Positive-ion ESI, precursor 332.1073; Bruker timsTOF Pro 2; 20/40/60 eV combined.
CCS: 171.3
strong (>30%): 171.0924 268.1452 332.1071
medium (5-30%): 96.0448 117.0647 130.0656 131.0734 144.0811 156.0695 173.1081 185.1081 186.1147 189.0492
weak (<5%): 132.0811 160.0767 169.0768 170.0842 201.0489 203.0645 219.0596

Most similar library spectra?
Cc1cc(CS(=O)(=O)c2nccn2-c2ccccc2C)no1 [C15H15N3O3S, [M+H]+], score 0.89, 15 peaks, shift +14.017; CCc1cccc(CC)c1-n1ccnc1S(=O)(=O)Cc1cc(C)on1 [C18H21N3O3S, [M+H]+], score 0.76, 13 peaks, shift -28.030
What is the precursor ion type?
[M+H]+
Q: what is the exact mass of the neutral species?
331.0991
Which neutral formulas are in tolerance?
C13H18FN3O4S (-0.5 ppm), C16H17N3O3S (+2.9 ppm), C8H22ClN7OS2 (-4.7 ppm), C11H24Cl2N3O2P (+5.1 ppm), C10H20Cl2FN5O2 (+6.7 ppm); 66 CHNOPSFCl formulas within 10 ppm
Give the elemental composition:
C16H17N3O3S
Which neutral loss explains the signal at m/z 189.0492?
C6H9NO3
Structure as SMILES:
c1(C)cccc(-n2ccnc2S(=O)(=O)Cc2cc(C)on2)c1C
